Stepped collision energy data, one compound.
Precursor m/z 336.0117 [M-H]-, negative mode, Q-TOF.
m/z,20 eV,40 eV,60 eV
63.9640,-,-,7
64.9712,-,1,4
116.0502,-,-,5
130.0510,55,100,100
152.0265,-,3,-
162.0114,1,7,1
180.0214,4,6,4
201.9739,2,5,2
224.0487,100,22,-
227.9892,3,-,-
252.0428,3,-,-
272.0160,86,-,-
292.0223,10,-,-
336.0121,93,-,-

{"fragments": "130.0510 C5H8NO3-", "formula": "C12H13ClFNO5S", "smiles": "O=C(O)C1CN(S(=O)(=O)Cc2c(F)cccc2Cl)CCO1"}
